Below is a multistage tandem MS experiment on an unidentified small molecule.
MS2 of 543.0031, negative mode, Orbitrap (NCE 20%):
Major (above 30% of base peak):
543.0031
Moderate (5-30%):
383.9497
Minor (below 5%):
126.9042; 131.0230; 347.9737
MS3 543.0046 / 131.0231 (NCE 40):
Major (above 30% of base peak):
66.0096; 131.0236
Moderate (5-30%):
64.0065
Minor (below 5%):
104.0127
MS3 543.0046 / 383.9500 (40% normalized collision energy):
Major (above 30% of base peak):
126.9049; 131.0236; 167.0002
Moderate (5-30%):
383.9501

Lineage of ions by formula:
C18H17ClIN6O4-, minus C14H12ClIN5 gives C4H5NO4-
Ion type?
[M-H]-
Write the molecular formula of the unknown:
C18H18ClIN6O4
Identify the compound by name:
2-Cl-IB-Meca
Putative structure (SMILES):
n1c(Cl)nc2c(ncn2C2OC(C(=O)NC)C(O)C2O)c1NCc1cccc(I)c1
